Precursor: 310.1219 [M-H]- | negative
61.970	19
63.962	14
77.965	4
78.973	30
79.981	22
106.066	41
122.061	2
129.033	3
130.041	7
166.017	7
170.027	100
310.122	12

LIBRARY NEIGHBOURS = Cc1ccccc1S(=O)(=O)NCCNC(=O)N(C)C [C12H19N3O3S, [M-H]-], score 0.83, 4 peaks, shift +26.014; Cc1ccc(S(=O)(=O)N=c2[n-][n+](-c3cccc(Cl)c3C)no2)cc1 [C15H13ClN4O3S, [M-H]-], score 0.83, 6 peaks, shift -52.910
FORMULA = C14H21N3O3S
NAME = tolazamide
SMILES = Cc1ccc(S(=O)(=O)NC(=O)NN2CCCCCC2)cc1
INSTRUMENT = Orbitrap ID-X, MSn scans merged into one pseudo-MS2
COLLISION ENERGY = merged NCE 20/30/40/60
